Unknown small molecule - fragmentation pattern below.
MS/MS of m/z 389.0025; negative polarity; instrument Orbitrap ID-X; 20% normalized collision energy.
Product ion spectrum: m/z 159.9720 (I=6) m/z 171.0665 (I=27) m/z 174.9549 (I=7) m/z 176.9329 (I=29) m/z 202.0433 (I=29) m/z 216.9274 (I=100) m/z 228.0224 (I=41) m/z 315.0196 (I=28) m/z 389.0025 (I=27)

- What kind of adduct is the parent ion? [M-H]-
- What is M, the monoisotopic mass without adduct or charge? 390.0109
- Composition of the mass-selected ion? C17H11Cl2N4OS-
- Assign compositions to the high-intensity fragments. 159.9720 C6H4Cl2N-
- What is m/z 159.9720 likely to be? C6H4Cl2N-
- Interpret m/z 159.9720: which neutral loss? C11H7N3OS
- Composition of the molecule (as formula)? C17H12Cl2N4OS
- Compute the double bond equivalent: 13
- List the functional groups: amide, thioether, benzene ring, pyridine, aryl chloride
- Molecular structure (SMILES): C(=O)(CSc1ccc(-c2cccnc2)nn1)Nc1cc(Cl)ccc1Cl
